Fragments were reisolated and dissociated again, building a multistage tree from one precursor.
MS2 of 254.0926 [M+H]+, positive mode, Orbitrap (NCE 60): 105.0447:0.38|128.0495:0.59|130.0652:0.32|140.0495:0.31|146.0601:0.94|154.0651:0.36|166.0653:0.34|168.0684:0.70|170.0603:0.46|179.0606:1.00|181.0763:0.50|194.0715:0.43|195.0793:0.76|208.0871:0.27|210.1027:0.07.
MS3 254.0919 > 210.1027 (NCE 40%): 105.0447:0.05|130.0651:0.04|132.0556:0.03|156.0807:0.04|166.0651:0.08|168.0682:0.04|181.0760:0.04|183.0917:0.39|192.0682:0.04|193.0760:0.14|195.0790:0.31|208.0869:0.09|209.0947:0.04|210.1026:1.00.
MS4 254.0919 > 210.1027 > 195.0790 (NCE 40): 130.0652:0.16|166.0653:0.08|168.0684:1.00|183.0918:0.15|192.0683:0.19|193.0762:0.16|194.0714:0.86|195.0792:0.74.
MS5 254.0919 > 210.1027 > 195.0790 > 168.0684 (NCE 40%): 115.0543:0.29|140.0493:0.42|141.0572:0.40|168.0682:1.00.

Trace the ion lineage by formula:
C14H12N3O2+ -(CO2)-> C13H12N3+ -(CH3)-> C12H9N3+ -(CHN)-> C11H8N2+
What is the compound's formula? C14H11N3O2. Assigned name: 1-methyl-4-phenyl-1H-pyrazolo[3,4-b]pyridine-3-carboxylic acid. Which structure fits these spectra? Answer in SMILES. Cn1nc(C(=O)O)c2c(-c3ccccc3)ccnc21.
